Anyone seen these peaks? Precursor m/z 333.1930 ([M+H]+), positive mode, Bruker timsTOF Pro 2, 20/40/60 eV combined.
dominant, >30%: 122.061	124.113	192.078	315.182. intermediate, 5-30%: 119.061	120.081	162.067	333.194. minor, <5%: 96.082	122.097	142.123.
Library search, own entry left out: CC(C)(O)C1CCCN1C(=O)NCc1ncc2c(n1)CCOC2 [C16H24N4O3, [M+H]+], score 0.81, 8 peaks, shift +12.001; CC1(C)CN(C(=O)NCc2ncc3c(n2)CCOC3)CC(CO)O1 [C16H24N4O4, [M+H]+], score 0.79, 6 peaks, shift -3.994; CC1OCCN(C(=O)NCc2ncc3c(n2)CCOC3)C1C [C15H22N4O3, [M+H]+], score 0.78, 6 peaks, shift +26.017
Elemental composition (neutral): C17H24N4O3
Write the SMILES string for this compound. O=C(NCc1ncc2c(n1)CCOC2)N1CCCC(O)(C2CC2)C1
Name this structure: 3-cyclopropyl-3-hydroxy-N-({5H,7H,8H-pyrano[4,3-d]pyrimidin-2-yl}methyl)piperidine-1-carboxamide
